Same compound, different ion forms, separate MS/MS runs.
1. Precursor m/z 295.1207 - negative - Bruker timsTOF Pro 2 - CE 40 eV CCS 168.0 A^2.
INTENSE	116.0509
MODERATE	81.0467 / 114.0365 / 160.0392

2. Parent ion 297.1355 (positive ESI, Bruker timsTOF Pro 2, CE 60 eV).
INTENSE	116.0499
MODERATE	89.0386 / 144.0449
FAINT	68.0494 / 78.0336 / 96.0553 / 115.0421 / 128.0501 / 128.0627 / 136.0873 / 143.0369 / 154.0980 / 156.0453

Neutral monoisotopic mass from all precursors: 296.1280 from 295.1207 as [M-H]-; 296.1282 from 297.1355 as [M+H]+.
formula	C16H16N4O2
fragments	from the [M-H]- precursor, 160.0392 C9H6NO2-, 116.0509 C8H6N-, 114.0365 C8H4N-, 81.0467 C4H5N2-
smiles	Cc1nnc(COC(=O)c2cccc3cc[nH]c23)n1C1CC1
